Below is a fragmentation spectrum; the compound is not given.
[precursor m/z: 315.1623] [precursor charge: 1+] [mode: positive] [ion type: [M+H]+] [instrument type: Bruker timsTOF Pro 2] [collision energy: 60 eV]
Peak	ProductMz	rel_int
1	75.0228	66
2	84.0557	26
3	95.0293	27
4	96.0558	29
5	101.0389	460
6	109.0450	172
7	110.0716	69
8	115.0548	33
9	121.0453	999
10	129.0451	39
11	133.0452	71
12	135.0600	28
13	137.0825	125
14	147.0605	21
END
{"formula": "C17H19FN4O", "smiles": "Cc1nnc2n1CCN(C(=O)C1(c3ccc(F)cc3)CCC1)C2", "name": "7-[1-(4-fluorophenyl)cyclobutanecarbonyl]-3-methyl-5H,6H,7H,8H-[1,2,4]triazolo[4,3-a]pyrazine"}
